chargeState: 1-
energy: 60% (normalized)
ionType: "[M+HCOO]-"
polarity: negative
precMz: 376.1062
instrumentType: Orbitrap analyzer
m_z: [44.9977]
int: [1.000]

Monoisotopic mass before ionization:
331.1081
So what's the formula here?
C15H14FN5O3
Total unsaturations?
11
Output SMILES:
Cc1c(N2C(=O)C3CC(O)CN3C2=O)nnn1-c1ccc(F)cc1
